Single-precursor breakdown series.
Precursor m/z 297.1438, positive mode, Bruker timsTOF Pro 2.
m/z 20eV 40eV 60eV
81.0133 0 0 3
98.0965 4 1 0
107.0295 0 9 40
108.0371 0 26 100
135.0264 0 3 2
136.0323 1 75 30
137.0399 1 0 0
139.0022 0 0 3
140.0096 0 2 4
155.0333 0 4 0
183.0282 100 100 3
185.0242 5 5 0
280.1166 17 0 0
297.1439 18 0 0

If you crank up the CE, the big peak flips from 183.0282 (C9H8FOS+) to 108.0371 (C7H5F+).
PRECURSOR_TYPE: [M+H]+. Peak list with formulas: 280.1166 C15H19FNOS+, 183.0282 C9H8FOS+, 136.0323 C8H5FO+, 108.0371 C7H5F+, 107.0295 C7H4F+. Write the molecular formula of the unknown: C15H21FN2OS. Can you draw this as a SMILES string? CSCc1cc(C(=O)N2CCC(N)CC2C)ccc1F.
